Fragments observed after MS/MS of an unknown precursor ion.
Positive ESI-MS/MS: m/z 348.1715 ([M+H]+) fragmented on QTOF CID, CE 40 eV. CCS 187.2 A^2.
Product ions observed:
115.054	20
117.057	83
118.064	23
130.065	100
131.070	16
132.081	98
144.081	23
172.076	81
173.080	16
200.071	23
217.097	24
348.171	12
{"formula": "C21H21N3O2", "smiles": "c12ccccc1n(C)c(=O)c(C)c2C(=O)NCC1CC1c1cccnc1"}
